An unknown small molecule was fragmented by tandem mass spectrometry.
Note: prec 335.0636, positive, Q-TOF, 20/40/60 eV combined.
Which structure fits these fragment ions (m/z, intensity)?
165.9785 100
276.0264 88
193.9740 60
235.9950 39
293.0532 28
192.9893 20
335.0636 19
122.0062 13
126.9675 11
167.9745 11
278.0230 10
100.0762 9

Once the [M+H]+ adduct is accounted for, M = 335.0636 - 1.0073 = 334.0563 Da.
110 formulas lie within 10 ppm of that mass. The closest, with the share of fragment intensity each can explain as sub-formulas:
C10H11FN4O8 +0.7 ppm, 81%
C8H13F3N4O5S +1.3 ppm, 91%
C14H14N4O2S2 +1.5 ppm, 97%
C10H10F3N6O2P +2.5 ppm, 89%
Given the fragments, C14H14N4O2S2 is the most plausible formula (+1.5 ppm; RDBE 10).
Product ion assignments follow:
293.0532 C12H13N4OS2+, loss of ketene (C2H2O)
276.0264 C12H10N3OS2+, loss of C2H5NO
235.9950 C9H6N3OS2+, loss of C5H9NO
165.9785 C7H4NS2+, loss of C7H11N3O2
100.0762 C5H10NO+, loss of C9H5N3OS2
Structural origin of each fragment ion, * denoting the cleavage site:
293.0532 *NC(C)(C)c1noc(-c2cnc(-c3ccsc3)s2)n1
276.0264 *C(C)(C)c1noc(-c2cnc(-c3ccsc3)s2)n1
235.9950 *c1noc(-c2cnc(-c3ccsc3)s2)n1
165.9785 *c1cnc(-c2ccsc2)s1
Note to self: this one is CC(=O)NC(C)(C)c1noc(-c2cnc(-c3ccsc3)s2)n1, C14H14N4O2S2.
